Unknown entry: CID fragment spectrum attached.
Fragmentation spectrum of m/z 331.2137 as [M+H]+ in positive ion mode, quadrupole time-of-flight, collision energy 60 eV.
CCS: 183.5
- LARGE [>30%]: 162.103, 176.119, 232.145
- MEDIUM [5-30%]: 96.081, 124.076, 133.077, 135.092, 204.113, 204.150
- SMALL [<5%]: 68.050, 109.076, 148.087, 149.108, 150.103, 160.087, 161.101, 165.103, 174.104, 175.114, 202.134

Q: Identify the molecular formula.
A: C18H26N4O2
Q: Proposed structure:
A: Cc1cc(N2CCCC(O)(C(=O)N3CCCC3)C2)nc(C2CC2)n1
